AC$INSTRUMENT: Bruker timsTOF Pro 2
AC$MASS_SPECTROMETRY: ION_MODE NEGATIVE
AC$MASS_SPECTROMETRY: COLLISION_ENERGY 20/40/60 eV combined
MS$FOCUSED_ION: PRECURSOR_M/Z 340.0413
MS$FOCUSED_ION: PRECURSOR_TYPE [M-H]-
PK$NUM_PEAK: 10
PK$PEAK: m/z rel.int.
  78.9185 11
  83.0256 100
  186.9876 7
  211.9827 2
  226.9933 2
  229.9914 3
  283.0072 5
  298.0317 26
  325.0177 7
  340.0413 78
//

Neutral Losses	CH3 (a methyl radical) to 325.0177
Formula	C12H16BrN5O2
Smiles	Cc1nc(CN(C)C(=O)c2[nH]nc(C(C)C)c2Br)no1
Name	4-bromo-N-methyl-N-[(5-methyl-1,2,4-oxadiazol-3-yl)methyl]-3-(propan-2-yl)-1H-pyrazole-5-carboxamide
